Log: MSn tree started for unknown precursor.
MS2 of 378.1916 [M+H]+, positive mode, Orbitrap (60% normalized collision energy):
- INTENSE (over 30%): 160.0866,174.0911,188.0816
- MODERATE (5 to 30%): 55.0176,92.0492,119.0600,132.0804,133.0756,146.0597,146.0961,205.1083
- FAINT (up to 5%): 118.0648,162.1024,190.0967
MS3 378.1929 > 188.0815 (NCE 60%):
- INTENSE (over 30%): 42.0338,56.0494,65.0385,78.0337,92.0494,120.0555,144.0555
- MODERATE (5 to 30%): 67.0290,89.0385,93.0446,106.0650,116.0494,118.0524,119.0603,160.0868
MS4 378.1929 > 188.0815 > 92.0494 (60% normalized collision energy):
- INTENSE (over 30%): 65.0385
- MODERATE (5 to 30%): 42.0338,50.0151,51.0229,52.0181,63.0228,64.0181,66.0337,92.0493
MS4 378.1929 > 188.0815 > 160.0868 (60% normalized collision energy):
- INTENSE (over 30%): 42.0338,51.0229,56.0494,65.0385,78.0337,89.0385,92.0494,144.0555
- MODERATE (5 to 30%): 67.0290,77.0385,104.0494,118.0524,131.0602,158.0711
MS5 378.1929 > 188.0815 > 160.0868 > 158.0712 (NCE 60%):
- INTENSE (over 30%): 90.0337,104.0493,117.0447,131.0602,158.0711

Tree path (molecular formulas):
C21H24N5O2+ -(C11H14N2O)-> C10H10N3O+ -(C4H4N2O)-> C6H6N+
C21H24N5O2+ -(C11H14N2O)-> C10H10N3O+ -(CO)-> C9H10N3+ -(H2)-> C9H8N3+
Which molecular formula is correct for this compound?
C21H23N5O2
Q: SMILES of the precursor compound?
Cc1nc2c(cc1C(=O)NC(C)c1ccc3c(c1)CCC(=O)N3)c(C)nn2C
